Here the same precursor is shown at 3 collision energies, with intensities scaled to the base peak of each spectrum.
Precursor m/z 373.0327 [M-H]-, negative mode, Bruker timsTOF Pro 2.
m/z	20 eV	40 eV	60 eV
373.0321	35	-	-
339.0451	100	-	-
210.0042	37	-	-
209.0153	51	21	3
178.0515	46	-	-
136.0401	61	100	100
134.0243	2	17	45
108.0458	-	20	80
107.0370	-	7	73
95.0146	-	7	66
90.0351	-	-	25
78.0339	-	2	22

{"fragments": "210.0042 C9H8NOS2-, 178.0515 C9H8NO3-, 136.0401 C7H6NO2-, 134.0243 C7H4NO2-, 108.0458 C6H6NO-, 90.0351 C6H4N-, 78.0339 C5H4N-", "formula": "C17H14N2O4S2", "smiles": "O=C(CSCc1csc(-c2ccco2)n1)Nc1ccc2c(c1)OCO2"}
